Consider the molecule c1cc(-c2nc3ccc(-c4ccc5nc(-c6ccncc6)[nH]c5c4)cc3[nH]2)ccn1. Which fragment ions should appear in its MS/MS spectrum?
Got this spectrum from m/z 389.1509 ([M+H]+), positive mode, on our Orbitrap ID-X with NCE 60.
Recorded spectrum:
m/z	Abundance	label
91.0542	4
154.0652	23
181.0763	25
194.0716	3	C12H8N3+
195.0794	14	C12H9N3+
207.0790	3
245.0947	3
258.1029	37
283.0983	3
284.1064	11
285.1140	39
311.1164	2	C19H13N5+
362.1401	3
389.1511	100	C24H17N6+
